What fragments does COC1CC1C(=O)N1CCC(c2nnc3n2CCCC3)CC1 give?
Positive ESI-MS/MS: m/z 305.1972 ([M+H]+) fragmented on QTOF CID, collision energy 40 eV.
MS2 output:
intermediate (5-30%) at m/z 71.049 [C4H7O+]; 82.065 [C5H8N+]; 99.044 [C5H7O2+]; 122.096 [C8H12N+]; 124.087 [C6H10N3+]; 150.103 [C8H12N3+]; 190.134 [C11H16N3+]; 205.145 [C11H17N4+]; 287.187 [C16H23N4O+]; 305.197 [C16H25N4O2+].
dominant (30-100%) at m/z 207.161 [C11H19N4+].
CCS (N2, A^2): 170.6
